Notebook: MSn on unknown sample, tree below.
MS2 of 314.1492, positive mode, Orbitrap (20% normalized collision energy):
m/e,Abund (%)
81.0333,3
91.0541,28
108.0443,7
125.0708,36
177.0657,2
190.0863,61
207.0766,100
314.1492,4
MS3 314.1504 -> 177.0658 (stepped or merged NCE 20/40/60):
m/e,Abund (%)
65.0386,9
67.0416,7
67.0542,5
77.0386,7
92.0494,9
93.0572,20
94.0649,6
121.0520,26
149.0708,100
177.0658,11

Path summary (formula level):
C17H20N3O3+ -(C8H11NO)-> C9H9N2O2+
- The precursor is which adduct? [M+H]+
- Write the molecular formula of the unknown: C17H19N3O3
- SMILES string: CC(=NNC(=O)CCC(=O)NCc1ccccc1)c1ccco1
